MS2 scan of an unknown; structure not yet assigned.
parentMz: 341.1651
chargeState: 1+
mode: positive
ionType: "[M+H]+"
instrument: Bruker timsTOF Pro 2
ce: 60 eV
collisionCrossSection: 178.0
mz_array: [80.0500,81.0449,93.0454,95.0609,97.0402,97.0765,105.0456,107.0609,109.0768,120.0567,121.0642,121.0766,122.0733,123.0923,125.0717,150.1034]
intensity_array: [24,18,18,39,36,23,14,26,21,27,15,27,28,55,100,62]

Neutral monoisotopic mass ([M+H]+): 341.1651 - 1.0073 = 340.1578 Da
46 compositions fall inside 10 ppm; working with C15H24N4O3S (+2.7 ppm; RDBE 6).
Key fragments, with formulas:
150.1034 C8H12N3+, loss of C7H13NO3S
125.0717 C6H9N2O+, loss of C9H16N2O2S
123.0923 C7H11N2+, loss of C8H14N2O3S
121.0766 C7H9N2+, loss of C8H16N2O3S
120.0567 C6H6N3+, loss of C9H19NO3S
107.0609 C6H7N2+, loss of C9H18N2O3S
97.0402 C4H5N2O+, loss of C11H20N2O2S
95.0609 C5H7N2+, loss of C10H18N2O3S
80.0500 C5H6N+, loss of C10H19N3O3S
Conclusion: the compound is O=S(=O)(CCC(C)(C)C#N)N1CCOC(c2cnn(CC)c2)C1, formula C15H24N4O3S.
